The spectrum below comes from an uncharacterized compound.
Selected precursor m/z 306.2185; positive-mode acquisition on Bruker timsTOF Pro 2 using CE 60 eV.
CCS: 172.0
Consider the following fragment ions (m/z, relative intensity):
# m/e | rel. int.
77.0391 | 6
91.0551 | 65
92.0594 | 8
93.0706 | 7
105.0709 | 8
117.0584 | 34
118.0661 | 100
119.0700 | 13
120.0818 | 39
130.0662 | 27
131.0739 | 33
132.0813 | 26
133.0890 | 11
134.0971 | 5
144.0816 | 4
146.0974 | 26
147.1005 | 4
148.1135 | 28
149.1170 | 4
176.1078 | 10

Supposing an [M+H]+ ion, M works out to 306.2185 - 1.0073 = 305.2112 Da.
Q: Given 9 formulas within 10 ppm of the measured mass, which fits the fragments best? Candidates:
C14H28FN3O3 -0.8 ppm, 6%
C17H27N3O2 +2.9 ppm, 100%
C10H24FN9O +8.0 ppm, 22%
C12H25F2N7 -8.9 ppm, 22%
Best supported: C17H27N3O2, mass error +2.9 ppm, RDBE 6.
Key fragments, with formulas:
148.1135 C10H14N+, loss of C7H14N2O2
131.0739 C9H9N+, loss of C8H19N2O2
130.0662 C9H8N+, loss of C8H20N2O2
120.0818 C8H10N+, loss of C9H18N2O2
118.0661 C8H8N+, loss of C9H20N2O2
117.0584 C8H7N+, loss of C9H21N2O2
91.0551 C7H7+, loss of C10H21N3O2; benzyl/tropylium
Give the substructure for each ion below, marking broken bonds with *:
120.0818 *CNCc1ccccc1*
118.0661 *CNCc1ccccc1*
117.0584 *CNCc1ccccc1*
91.0551 *Cc1ccccc1*
What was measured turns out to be C1CN(C)CC(CNCc2ccccc2N2CCOCC2)O1, i.e. C17H27N3O2.
Positional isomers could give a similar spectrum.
